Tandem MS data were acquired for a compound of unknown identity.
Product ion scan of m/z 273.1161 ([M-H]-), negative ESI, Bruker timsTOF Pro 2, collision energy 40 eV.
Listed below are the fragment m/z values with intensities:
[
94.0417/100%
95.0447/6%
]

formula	C14H15FN4O
smiles	CC(NC(=O)C1(c2cccc(F)c2)CC1)c1nc[nH]n1
name	1-(3-fluorophenyl)-N-[1-(1H-1,2,4-triazol-3-yl)ethyl]cyclopropane-1-carboxamide
